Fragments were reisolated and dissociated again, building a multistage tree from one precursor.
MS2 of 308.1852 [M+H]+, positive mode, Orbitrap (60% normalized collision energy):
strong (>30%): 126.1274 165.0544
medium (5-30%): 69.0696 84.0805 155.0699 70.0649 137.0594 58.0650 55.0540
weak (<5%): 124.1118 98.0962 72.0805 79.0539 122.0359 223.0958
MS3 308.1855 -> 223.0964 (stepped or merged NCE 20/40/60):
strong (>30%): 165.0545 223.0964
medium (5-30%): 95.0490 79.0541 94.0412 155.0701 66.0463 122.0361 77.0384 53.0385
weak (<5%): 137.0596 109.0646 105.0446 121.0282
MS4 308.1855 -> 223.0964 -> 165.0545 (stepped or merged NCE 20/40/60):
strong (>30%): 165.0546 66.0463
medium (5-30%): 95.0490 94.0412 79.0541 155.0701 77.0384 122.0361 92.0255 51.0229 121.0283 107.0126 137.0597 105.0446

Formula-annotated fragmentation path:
C17H26NO4+ -(C5H11N)-> C12H15O4+ -(C3H6O)-> C9H9O3+
1. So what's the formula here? C17H25NO4
2. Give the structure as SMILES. COc1ccc(C(=O)OC(C)CN2CCCCC2)cc1OC
